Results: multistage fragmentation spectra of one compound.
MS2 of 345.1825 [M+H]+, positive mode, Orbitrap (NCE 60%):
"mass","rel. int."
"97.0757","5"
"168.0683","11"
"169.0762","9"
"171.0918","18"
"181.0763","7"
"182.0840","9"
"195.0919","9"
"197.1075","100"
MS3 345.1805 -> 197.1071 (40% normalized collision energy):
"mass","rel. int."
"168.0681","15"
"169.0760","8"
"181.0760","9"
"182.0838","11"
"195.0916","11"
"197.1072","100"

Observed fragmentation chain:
C20H21N6+ -(C7H8N4)-> C13H13N2+
Question: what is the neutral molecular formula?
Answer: C20H20N6
Question: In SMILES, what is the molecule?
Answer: Cn1c(N2CCC(c3ccc4cccnc4n3)CC2)nc2cccnc21
Question: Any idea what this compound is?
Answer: 2-(1-{3-methyl-3H-imidazo[4,5-b]pyridin-2-yl}piperidin-4-yl)-1,8-naphthyridine
